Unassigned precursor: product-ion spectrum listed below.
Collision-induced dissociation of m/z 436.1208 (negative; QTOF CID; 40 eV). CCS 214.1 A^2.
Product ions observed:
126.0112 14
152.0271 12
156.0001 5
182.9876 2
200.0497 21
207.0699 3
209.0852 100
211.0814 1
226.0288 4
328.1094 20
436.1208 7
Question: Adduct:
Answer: [M-H]-
Question: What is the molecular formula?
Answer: C19H24ClN5O3S
Question: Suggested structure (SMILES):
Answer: c1cc(NC2CCN(C(=O)Nc3ccc(S(=O)(=O)N(C)C)cn3)CC2)ccc1Cl
